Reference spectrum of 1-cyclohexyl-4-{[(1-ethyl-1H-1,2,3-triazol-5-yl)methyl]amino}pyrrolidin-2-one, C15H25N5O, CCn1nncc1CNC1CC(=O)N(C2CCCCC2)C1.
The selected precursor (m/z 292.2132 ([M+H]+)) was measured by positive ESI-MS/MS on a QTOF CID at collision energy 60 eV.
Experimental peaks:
{70.0403, 33.2% <C2H4N3+> / 84.0448, 100.0% <C4H6NO+> / 98.0707, 13.9% <C4H8N3+> / 113.0717, 3.0% <C5H9N2O+>}
Ion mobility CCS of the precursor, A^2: 172.1
